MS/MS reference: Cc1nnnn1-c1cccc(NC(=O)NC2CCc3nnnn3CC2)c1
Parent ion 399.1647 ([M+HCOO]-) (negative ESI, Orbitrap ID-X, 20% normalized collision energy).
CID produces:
strong (>30%): 174.078 [C8H8N5-] 353.158 [C15H17N10O-]
medium (5-30%): 152.093 [C6H10N5-]
weak (<5%): 178.073 [C7H8N5O-]
